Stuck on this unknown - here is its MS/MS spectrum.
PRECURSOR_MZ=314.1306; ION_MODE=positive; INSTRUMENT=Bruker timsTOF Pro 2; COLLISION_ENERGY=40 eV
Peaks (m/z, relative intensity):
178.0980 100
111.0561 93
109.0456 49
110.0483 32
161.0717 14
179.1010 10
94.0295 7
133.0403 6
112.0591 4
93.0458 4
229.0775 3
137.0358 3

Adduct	[M+H]+
Formula	C17H16FN3O2
Smiles	N#CCCCOc1cccnc1NC(=O)Cc1cccc(F)c1
